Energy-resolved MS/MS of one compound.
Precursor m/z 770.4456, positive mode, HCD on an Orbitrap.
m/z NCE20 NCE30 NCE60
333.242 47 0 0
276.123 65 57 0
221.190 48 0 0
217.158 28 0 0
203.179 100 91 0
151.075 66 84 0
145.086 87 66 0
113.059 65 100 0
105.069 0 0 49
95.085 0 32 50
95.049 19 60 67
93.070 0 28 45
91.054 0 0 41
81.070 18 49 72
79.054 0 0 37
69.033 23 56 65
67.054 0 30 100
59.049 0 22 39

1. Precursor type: [M+H]+
2. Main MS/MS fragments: 151.075 C9H11O2+, 145.086 C7H13O3+, 113.059 C6H9O2+, 105.069 C8H9+, 95.085 C7H11+, 95.049 C6H7O+, 93.070 C7H9+, 91.054 C7H7+
3. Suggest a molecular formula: C43H63NO11
4. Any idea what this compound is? selamectin
5. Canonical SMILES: COC1CC(OC2C(C)=CCC3CC(CC4(CCC(C)C(C5CCCCC5)O4)O3)OC(=O)C3C=C(C)C(=NO)C4OCC(=CC=CC2C)C34O)OC(C)C1O
